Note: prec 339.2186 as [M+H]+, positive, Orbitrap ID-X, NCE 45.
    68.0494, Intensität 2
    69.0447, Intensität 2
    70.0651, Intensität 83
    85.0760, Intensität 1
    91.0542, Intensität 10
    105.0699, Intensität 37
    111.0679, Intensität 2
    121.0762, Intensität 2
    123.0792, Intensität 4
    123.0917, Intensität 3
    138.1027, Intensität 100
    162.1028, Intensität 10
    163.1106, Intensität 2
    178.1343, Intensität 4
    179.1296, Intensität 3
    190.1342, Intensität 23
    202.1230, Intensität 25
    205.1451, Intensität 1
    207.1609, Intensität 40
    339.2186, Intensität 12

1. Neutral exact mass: 338.2107
2. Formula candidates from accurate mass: C17H35FOS2 (0.0 ppm), C20H26N4O (+2.0 ppm), C14H28F2N4O3 (-4.8 ppm); 13 CHNOPSFCl formulas within 5 ppm
3. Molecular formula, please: C20H26N4O
4. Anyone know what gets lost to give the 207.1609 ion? C9H8O
5. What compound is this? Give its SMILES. CC(C)c1nccc(NC2CCN(C(=O)CCc3ccccc3)C2)n1
